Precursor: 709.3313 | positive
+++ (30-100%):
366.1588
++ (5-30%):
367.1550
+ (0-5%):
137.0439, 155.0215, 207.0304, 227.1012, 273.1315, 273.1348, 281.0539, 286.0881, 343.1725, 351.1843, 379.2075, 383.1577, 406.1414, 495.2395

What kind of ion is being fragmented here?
[2M+Na]+
Monoisotopic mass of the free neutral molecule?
343.1696
Based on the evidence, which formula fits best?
C19H22FN3O2
Formula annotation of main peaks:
366.1588 C19H22FN3NaO2+
Molecular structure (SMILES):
CCNC(=O)N1CCc2ccc(NCc3ccc(OC)c(F)c3)cc21
What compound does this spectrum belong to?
N-ethyl-6-{[(3-fluoro-4-methoxyphenyl)methyl]amino}-2,3-dihydro-1H-indole-1-carboxamide
MS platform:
Bruker timsTOF Pro 2
CE:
60 eV
Collision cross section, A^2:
245.8
